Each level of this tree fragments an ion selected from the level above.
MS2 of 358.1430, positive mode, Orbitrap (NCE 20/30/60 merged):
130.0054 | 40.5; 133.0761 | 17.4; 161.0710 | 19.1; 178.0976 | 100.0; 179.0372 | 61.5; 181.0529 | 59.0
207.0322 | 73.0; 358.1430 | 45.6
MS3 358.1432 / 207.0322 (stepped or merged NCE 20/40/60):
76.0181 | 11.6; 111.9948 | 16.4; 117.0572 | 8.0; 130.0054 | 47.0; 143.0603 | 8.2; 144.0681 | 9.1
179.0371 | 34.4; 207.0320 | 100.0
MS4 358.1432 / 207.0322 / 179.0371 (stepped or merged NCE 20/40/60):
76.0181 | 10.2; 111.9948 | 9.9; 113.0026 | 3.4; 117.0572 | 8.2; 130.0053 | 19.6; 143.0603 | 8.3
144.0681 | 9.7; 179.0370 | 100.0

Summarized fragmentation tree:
C18H21ClN5O+, minus C8H13N3 gives C10H8ClN2O+, minus CO gives C9H8ClN2+
Q: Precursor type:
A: [M+H]+
Q: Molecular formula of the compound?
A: C18H20ClN5O
Q: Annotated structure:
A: CCc1nc2ccc(Cl)cn2c1C(=O)N1CCCC(c2ccn[nH]2)C1
